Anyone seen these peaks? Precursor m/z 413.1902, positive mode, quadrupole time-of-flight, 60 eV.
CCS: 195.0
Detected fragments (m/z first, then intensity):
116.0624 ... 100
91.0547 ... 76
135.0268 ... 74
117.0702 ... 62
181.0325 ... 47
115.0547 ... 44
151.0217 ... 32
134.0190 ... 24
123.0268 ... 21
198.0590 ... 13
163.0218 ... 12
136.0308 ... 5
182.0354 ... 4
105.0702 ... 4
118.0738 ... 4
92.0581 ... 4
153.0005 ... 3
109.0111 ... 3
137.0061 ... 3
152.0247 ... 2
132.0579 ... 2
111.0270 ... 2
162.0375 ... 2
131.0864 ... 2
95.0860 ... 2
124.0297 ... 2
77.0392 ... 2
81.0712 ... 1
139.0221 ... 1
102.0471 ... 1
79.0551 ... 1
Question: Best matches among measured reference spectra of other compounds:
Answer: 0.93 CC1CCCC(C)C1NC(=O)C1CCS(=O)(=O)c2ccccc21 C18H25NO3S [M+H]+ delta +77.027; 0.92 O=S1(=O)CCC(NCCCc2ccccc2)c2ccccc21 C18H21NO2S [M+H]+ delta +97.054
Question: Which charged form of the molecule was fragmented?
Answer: [M+H]+
Question: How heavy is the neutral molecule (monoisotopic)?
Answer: 412.1821
Question: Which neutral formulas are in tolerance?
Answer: C13H29N6O7P (-1.5 ppm), C23H28N2O3S (+2.1 ppm), C16H22F6N6 (+4.6 ppm), C18H28F4N2O2S (+5.2 ppm), C18H32ClF2N2O2P (-7.0 ppm); 122 CHNOPSFCl formulas within 10 ppm
Question: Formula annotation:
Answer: C23H28N2O3S
Question: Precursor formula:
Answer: C23H29N2O3S+
Question: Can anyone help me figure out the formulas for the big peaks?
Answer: 181.0325 C9H9O2S+; 135.0268 C8H7S+; 117.0702 C9H9+; 116.0624 C9H8+; 91.0547 C7H7+
Question: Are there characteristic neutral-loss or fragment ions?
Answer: 91.0547 = benzyl/tropylium
Question: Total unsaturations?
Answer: 11
Question: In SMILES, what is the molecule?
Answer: O=C(NCC1CS(=O)(=O)c2ccccc21)NC1CCCC(c2ccccc2)CC1
